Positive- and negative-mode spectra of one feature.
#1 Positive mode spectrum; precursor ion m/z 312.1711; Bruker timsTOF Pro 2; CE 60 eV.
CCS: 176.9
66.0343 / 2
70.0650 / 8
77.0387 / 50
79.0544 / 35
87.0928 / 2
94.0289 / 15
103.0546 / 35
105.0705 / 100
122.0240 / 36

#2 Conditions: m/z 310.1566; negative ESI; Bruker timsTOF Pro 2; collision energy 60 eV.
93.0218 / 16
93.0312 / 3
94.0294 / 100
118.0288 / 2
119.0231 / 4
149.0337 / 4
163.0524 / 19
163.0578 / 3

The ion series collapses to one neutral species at 311.1638 from 312.1711 as [M+H]+, 311.1639 from 310.1566 as [M-H]-.
FORMULA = C18H21N3O2
FRAGMENTS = from the [M+H]+ precursor, 122.0240 C6H4NO2+, 105.0705 C8H9+, 103.0546 C8H7+, 79.0544 C6H7+, 77.0387 C6H5+
SMILES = Oc1ccc(C(=O)NC2CCN(C(C)c3ccccc3)C2)cn1
